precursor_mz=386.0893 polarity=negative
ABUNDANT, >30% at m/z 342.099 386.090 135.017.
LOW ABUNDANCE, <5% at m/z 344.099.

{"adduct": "[M-H]-", "formula": "C17H17ClF3N3O2", "precursor_ion": "C17H16ClF3N3O2-", "fragments": "342.099 C16H16ClF3N3-, 135.017 C4H2F3N2-", "smiles": "O=C(O)c1ccc(CN2CCC(n3ccc(C(F)(F)F)n3)CC2)cc1Cl", "instrument": "Bruker timsTOF Pro 2", "collision_energy": "stepped 20/40/60 eV", "ccs": "199.1"}
